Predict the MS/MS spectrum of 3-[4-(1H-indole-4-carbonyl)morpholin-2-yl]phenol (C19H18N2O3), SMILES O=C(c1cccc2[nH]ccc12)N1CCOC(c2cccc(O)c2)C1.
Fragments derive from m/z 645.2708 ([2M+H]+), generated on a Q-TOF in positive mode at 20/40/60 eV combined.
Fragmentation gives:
116.0506(4%) "C8H6N+"
144.0445(64%) "C9H6NO+"
206.0810(3%) "C11H12NO3+"
236.1076(3%)
250.0875(5%)
305.1285(8%) "C19H17N2O2+"
323.1398(100%) "C19H19N2O3+"
Ion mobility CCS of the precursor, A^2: 244.1
